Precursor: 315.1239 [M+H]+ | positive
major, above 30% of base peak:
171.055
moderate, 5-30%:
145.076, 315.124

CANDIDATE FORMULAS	C19H14N4O (-0.4 ppm), C11H24ClN2O4P (+1.3 ppm), C10H23ClN4O3S (-4.2 ppm); 25 CHNOPSFCl formulas within 5 ppm
FORMULA	C19H14N4O
PRECURSOR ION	C19H15N4O+
FRAGMENTS	171.055 C10H7N2O+, 145.076 C9H9N2+
CLASS	Organoheterocyclic compounds / Quinolines and derivatives
NAME	1,3-Di-6-quinolylurea
SMILES	O=C(Nc1ccc2ncccc2c1)Nc1ccc2ncccc2c1
INSTRUMENT	Orbitrap ID-X
COLLISION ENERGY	NCE 30%
